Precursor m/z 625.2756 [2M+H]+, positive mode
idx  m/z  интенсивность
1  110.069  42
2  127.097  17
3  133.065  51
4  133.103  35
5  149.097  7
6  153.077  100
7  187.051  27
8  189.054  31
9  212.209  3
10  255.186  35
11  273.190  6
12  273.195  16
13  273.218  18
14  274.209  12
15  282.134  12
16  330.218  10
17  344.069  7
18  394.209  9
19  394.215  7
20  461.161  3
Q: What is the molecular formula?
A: C15H16N6O2
Q: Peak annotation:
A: 187.051 C10H7N2O2+; 153.077 C6H9N4O+; 127.097 C5H11N4+
Q: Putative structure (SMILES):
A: CCn1cnnc1CNC(=O)Nc1cc(-c2ccccc2)on1
Q: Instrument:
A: Bruker timsTOF Pro 2
Q: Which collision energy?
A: 60 eV
Q: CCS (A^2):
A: 241.1
